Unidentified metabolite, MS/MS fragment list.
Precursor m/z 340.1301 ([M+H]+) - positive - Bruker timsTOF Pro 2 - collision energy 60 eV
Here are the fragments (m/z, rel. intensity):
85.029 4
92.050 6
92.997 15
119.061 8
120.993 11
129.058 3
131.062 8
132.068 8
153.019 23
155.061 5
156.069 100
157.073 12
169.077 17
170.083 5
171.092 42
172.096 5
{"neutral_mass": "339.1219", "precursor_ion": "C18H18N3O4+", "fragments": "171.092 C11H11N2+; 169.077 C11H9N2+; 156.069 C10H8N2+; 153.019 C7H5O4+; 92.997 C5HO2+", "formula": "C18H17N3O4", "rdbe": "12", "groups": "ester, amide, methoxy, benzene ring, pyrrolidine, furan, imidazole", "smiles": "COC(=O)c1coc(C(=O)N2CCCC2c2nc3ccccc3[nH]2)c1"}
